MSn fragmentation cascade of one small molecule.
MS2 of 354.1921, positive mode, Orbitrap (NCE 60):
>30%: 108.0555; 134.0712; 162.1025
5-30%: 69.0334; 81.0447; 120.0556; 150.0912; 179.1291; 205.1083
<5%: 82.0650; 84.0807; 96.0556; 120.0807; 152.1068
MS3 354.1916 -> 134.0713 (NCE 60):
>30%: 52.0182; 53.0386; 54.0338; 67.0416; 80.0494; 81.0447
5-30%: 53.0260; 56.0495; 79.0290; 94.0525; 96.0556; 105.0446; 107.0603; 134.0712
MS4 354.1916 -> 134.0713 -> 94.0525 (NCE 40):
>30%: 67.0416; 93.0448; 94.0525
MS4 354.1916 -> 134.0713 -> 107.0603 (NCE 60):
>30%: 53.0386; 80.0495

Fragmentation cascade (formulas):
C19H24N5O2+ -(C12H16N2O2)-> C7H8N3+ -(C2H2N)-> C5H6N2+
C19H24N5O2+ -(C12H16N2O2)-> C7H8N3+ -(CHN)-> C6H7N2+
1. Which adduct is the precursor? [M+H]+
2. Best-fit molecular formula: C19H23N5O2
3. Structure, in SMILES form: O=C(NC1CCCN(c2cccnn2)C1)C1CCOC1c1cccnc1
